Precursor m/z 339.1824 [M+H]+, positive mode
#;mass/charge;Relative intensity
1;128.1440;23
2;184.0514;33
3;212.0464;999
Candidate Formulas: C10H24FN8O2P (+2.2 ppm), C19H22N4O2 (+2.5 ppm), C16H26ClF3N2 (+4.3 ppm), C17H32Cl2O2 (-8.3 ppm), C16H23F5N2 (-8.9 ppm); 38 CHNOPSFCl formulas within 10 ppm
Formula: C19H22N4O2
Smiles: n12[nH]cc(C(=O)N3CCCC(CC)CC3)c1nc(=O)c1ccccc12
Instrument: Bruker timsTOF Pro 2
Collision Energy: 40 eV
Ccs: 179.0
